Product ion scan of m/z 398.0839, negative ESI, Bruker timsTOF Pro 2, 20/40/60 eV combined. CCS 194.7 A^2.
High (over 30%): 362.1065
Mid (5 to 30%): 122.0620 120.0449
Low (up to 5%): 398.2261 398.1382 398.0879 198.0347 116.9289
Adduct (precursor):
[M+Cl]-
What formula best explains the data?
C18H19ClFN3O2
Identify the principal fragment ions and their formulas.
362.1065 C18H18ClFN3O2-, 120.0449 C7H6NO-
Record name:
N-[1-(4-chloro-2-fluorophenyl)pyrrolidin-3-yl]-4,5,6,7-tetrahydro-2,1-benzoxazole-3-carboxamide
Write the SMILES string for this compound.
O=C(NC1CCN(c2ccc(Cl)cc2F)C1)c1onc2c1CCCC2
